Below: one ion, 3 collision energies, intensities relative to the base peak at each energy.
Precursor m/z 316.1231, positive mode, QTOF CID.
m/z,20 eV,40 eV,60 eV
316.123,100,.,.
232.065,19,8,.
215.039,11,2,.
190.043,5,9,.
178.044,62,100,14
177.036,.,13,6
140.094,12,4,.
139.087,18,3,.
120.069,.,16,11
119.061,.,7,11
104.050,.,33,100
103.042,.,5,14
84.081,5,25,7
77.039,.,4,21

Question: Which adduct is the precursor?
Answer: [M+H]+
Question: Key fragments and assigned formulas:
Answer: 232.065 C10H10N5S+, 178.044 C8H8N3S+, 139.087 C7H11N2O+, 120.069 C7H8N2+, 119.061 C7H7N2+, 77.039 C6H5+
Question: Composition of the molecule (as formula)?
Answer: C15H17N5OS
Question: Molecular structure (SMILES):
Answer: CC(C)Cc1nc(CSc2nnc(-c3ccccc3)[nH]2)no1
